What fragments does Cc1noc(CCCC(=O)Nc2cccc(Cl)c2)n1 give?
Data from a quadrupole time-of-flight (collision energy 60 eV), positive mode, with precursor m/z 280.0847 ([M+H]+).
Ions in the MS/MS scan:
- major, >30%: 83.0241 [C3H3N2O+]	93.0574 [C6H7N+]	111.0004 [C6H4Cl+]
- moderate, 5-30%: 68.0497 [C4H6N+]	69.0339 [C4H5O+]	69.0450 [C3H5N2+]	74.0155 [C6H2+]	75.0230 [C6H3+]	81.0441 [C4H5N2+]	82.0529 [C4H6N2+]	111.0556 [C5H7N2O+]	128.0270 [C6H7ClN+]	164.0266 [C9H7ClN+]
- minor, <5%: 70.0639 [C4H8N+]	80.0521	104.0492 [C7H6N+]	125.0693 [C6H9N2O+]	128.0502 [C9H6N+]	140.0246
CCS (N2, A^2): 164.3
